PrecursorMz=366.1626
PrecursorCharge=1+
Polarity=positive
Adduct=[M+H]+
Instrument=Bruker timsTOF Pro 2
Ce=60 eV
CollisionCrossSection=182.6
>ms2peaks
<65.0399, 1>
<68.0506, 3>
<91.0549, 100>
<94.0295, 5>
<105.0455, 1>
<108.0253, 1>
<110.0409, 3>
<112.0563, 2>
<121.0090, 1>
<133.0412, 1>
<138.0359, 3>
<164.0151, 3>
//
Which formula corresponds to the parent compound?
C21H20FN3O2
Inferred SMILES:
CC(Cc1ccccc1)n1cccc1C(=O)Nc1ccc(F)c(C(N)=O)c1
